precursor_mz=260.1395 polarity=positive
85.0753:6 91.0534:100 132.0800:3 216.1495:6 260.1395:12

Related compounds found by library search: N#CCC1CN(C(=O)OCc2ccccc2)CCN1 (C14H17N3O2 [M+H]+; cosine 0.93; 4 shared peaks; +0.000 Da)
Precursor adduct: [M+H]+
Anyone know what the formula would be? C14H17N3O2
Precursor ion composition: C14H18N3O2+
In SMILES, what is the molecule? C1CN(C(=O)OCc2ccccc2)C(CC#N)CN1
Which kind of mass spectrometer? Orbitrap ID-X
Which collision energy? NCE 15
